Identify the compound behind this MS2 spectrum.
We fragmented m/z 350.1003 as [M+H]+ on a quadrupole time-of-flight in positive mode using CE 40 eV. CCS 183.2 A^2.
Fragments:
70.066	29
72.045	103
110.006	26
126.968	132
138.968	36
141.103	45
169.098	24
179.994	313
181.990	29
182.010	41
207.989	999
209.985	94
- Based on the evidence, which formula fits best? C16H19N3O2S2
- Putative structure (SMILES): Cc1nc(-c2cccs2)sc1C(=O)N1CCCC1C(=O)N(C)C
